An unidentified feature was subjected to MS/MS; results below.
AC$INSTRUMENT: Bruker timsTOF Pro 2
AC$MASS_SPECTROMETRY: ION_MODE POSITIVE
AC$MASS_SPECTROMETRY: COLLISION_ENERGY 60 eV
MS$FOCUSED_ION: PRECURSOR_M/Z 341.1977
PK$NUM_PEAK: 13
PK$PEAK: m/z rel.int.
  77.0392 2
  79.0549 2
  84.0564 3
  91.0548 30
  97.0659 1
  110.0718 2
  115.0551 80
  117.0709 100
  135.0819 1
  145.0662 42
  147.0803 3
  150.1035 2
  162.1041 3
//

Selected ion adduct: [M+H]+. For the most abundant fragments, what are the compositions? 145.0662 C10H9O+; 117.0709 C9H9+; 115.0551 C9H7+. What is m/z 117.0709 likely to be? C9H9+. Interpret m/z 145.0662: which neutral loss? C9H16N4O. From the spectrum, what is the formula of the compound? C19H24N4O2. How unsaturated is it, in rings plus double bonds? 10. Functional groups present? amide; alcohol; benzene ring. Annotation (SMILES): C1CCc2c1cccc2C(=O)NCC1CC(c2nncn2C)CC1O.
